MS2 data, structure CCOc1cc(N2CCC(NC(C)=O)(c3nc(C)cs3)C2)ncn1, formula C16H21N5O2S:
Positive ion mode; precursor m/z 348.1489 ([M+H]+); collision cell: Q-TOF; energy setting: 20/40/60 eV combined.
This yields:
> 100.022 15 "C4H6NS+";
> 150.037 11 "C8H8NS+";
> 162.067 17 "C8H8N3O+";
> 165.049 12 "C8H9N2S+";
> 217.044 11;
> 261.081 55 "C12H13N4OS+";
> 289.112 17 "C14H17N4OS+";
> 348.149 100 "C16H22N5O2S+"
Collision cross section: 184.4
